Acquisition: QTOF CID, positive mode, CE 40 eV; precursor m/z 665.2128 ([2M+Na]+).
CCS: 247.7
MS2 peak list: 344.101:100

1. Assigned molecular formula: C18H15N3O3
